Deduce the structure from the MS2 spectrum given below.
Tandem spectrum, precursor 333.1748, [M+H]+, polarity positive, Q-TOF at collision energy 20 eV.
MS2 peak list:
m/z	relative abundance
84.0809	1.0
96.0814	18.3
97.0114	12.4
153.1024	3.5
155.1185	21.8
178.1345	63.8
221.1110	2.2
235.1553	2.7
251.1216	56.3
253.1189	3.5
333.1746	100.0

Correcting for [M+H]+, the parent compound comes out at 333.1748 - 1.0073 = 332.1675 Da.
Mass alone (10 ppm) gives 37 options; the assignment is C17H24N4OS, error +1.3 ppm, RDBE 8.
Annotated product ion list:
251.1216 C13H19N2OS+, loss of C4H6N2
178.1345 C10H16N3+, loss of C7H9NOS
155.1185 C8H15N2O+, loss of C9H10N2S
153.1024 C8H13N2O+, loss of C9H12N2S
97.0114 C5H5S+, loss of C12H20N4O
96.0814 C6H10N+, loss of C11H15N3OS
Substructure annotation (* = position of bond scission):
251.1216 *CC1CCCN1CC(=O)N(C)Cc1cccs1
178.1345 *CN1CCCC1Cn1cc(C)cn1
97.0114 *Cc1cccs1
96.0814 *CC1CCCN1C*
Spectrum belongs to N-methyl-2-{2-[(4-methyl-1H-pyrazol-1-yl)methyl]pyrrolidin-1-yl}-N-[(thiophen-2-yl)methyl]acetamide (C17H24N4OS); structure given as Cc1cnn(CC2CCCN2CC(=O)N(C)Cc2cccs2)c1.
